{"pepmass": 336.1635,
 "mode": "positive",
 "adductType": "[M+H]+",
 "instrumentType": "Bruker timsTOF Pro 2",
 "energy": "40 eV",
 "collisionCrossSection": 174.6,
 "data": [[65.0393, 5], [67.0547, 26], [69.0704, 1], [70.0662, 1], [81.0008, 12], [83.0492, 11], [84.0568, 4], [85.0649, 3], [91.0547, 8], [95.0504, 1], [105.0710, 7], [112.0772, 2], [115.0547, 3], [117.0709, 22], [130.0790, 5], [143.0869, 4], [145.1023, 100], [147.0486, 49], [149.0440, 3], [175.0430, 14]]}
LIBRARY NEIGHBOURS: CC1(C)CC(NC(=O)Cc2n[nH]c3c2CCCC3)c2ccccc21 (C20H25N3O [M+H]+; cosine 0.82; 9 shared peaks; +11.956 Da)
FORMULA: C18H25NO3S
FRAGMENTS: 147.0486 C6H11O2S+; 145.1023 C11H13+; 67.0547 C5H7+
DIAGNOSTIC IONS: 91.0547 = benzyl/tropylium
RDBE: 7
SMILES: CC1(NC(=O)CC2(CS(C)(=O)=O)CC2)CCc2ccccc2C1
